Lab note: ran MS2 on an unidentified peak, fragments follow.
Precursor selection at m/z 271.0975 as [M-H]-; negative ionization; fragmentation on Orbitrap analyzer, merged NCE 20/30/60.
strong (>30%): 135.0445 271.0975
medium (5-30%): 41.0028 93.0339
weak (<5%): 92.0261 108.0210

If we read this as [M-H]-, the neutral should be 271.0975 + 1.0073 = 272.1048 Da.
16 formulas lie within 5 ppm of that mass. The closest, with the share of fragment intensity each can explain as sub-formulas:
C16H16O4 -0.3 ppm, 100%
C9H16N6O2S -2.8 ppm, 100%
C11H17ClN4O2 +2.8 ppm, 100%
C10H17N4O3P +3.5 ppm, 100%
C13H17FO5 -4.5 ppm, 100%
Tied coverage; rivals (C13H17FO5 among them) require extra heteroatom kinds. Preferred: C16H16O4, -0.3 ppm, RDBE 9.
Subformula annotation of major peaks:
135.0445 C8H7O2-, loss of C8H8O2
93.0339 C6H5O-, loss of C10H10O3
41.0028 C2HO-, loss of C14H14O3
Proposed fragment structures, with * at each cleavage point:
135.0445 *CC(=O)c1ccc(O)cc1
93.0339 *c1ccc(O)cc1
The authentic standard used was Loureirin C, C16H16O4, SMILES COc1cc(O)ccc1CCC(=O)c1ccc(O)cc1.
Assign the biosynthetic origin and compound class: Shikimates and Phenylpropanoids > Flavonoids > Chalcones
Characteristic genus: Dracaena
